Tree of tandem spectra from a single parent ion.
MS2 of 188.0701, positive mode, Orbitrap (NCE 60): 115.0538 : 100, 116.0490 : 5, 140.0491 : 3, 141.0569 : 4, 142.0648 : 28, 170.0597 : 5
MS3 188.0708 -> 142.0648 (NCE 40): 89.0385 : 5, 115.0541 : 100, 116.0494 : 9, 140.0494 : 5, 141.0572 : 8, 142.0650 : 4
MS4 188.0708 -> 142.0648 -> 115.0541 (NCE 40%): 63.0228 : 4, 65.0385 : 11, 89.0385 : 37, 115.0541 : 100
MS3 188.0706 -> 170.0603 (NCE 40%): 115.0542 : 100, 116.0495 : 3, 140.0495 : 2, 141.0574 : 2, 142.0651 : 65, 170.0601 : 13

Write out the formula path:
C11H10NO2+ -(CH2O2)-> C10H8N+ -(CHN)-> C9H7+
C11H10NO2+ -(H2O)-> C11H8NO+
1. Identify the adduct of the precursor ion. [M+H]+
2. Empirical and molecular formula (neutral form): C11H9NO2
3. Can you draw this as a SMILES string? Cc1ccc2cccc(C(=O)O)c2n1
4. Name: 2-methylquinoline-8-carboxylic Acid
